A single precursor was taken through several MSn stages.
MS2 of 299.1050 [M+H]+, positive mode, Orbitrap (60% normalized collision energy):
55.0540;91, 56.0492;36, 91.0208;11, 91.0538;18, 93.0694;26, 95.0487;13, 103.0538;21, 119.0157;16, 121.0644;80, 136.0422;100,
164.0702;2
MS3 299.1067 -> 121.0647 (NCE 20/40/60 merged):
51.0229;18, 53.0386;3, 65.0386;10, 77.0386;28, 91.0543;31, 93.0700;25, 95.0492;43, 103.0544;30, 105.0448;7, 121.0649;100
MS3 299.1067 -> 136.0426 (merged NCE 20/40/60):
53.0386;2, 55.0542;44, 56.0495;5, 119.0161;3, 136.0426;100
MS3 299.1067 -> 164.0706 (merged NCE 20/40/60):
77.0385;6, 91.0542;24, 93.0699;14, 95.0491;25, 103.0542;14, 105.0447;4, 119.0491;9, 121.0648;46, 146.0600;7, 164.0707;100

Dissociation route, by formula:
C13H19N2O4S+ -(C5H10N2O3S)-> C8H9O+
C13H19N2O4S+ -(C9H9NO2)-> C4H10NO2S+
C13H19N2O4S+ -(C4H9NO2S)-> C9H10NO2+
FORMULA	C13H18N2O4S
SMILES	c1cc(O)ccc1CCNC(=O)NC1CCS(=O)(=O)C1
